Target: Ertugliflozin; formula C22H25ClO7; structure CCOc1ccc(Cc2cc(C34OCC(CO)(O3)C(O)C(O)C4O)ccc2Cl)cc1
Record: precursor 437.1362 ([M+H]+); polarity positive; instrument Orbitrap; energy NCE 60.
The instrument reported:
m/z | Int. % | Ion
61.0282 | 35.6 | C2H5O2+
107.0489 | 100.0 | C7H7O+
135.0805 | 62.8 | C9H11O+
153.0105 | 31.1 | 
166.0783 | 28.7 | C13H10+
181.0653 | 30.3 | C13H9O+
201.0468 | 26.3 | C13H10Cl+
207.0212 | 71.9 | C11H8ClO2+
269.1102 | 31.5 | 
273.0675 | 26.3 | C16H14ClO2+
